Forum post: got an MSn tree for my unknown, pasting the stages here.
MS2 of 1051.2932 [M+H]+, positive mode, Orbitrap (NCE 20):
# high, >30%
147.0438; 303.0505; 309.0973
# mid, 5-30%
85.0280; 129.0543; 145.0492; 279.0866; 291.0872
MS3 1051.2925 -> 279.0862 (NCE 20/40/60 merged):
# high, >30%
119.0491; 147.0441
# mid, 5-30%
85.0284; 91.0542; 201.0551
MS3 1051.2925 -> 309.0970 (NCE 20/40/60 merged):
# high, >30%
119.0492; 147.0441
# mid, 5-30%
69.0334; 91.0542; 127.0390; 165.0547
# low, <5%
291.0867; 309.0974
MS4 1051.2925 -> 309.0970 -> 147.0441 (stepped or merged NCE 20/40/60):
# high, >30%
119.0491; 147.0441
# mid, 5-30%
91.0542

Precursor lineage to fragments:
C47H55O27+ -(C32H38O20)-> C15H17O7+ -(C6H10O5)-> C9H7O2+
Question: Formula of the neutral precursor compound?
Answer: C47H54O27
Question: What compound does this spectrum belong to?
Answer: Camelliquercetiside A
Question: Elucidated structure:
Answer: CC1OC(OCC2OC(Oc3c(-c4ccc(O)c(O)c4)oc4cc(O)cc(O)c4c3=O)C(OC(=O)C=Cc3ccc(O)cc3)C(OC3OCC(O)C(O)C3O)C2O)C(O)C(OC2OC(CO)C(O)C(O)C2O)C1O
